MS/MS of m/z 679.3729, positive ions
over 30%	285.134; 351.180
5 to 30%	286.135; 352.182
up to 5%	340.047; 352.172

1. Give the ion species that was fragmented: [2M+H]+
2. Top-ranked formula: C21H25NO3
3. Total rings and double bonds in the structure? 10
4. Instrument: Bruker timsTOF Pro 2
5. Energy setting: stepped 20/40/60 eV
6. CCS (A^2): 254.2
